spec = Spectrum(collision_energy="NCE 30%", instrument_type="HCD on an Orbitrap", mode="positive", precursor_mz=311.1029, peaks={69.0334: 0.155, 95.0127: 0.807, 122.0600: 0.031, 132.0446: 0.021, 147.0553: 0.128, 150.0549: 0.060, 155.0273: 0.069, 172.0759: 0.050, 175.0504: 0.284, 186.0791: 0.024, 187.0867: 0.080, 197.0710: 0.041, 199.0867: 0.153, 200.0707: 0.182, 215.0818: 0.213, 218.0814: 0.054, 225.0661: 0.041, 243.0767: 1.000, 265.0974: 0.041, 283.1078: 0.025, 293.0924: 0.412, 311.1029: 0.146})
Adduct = [M+H]+
Candidate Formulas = C17H14N2O4 (+0.9 ppm), C12H17F3N2O2S (-2.1 ppm), C14H15FN2O5 (-2.8 ppm), C9H18N4O6S (+3.0 ppm); 25 CHNOPSFCl formulas within 5 ppm
Formula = C17H14N2O4
Precursor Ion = C17H15N2O4+
Fragments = 293.0924 C17H13N2O3+, 243.0767 C13H11N2O3+, 215.0818 C12H11N2O2+, 175.0504 C9H7N2O2+, 95.0127 C5H3O2+
Groups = amide, benzene ring, furan
Smiles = Cc1ccc(NC(=O)c2ccco2)cc1NC(=O)c1ccco1
Name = N-[5-(2-furoylamino)-2-methylphenyl]-2-furamide
